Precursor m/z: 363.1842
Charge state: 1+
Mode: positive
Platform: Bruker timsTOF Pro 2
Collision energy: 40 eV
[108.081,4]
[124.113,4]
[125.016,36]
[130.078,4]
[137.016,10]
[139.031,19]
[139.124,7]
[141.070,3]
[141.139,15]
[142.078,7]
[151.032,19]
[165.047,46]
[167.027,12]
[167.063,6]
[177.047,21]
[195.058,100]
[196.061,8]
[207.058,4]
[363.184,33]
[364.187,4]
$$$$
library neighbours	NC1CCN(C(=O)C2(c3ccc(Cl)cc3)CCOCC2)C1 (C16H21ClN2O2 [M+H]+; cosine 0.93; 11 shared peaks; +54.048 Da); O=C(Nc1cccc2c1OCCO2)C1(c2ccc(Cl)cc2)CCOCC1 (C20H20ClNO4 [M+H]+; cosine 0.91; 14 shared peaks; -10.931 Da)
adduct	[M+H]+
neutral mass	362.1761
formula	C20H27ClN2O2
diagnostic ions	125.016 = chlorobenzyl
smiles	O=C(N1CCCC2(CCNC2)C1)C1(c2ccc(Cl)cc2)CCOCC1
